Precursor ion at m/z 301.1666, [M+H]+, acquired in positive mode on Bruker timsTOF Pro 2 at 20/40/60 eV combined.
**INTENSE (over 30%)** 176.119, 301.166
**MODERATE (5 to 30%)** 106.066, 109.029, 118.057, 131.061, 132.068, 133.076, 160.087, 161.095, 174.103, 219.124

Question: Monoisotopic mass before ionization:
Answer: 300.1586
Question: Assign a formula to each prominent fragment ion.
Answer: 176.119 C10H14N3+; 133.076 C8H9N2+; 132.068 C8H8N2+
Question: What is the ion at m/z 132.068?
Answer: C8H8N2+
Question: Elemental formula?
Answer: C16H20N4O2
Question: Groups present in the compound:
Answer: amide, aniline nitrogen, pyrrolidine, furan
Question: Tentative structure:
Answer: Cc1ccoc1C(=O)N1CCCC1c1ccc(N(C)C)nn1
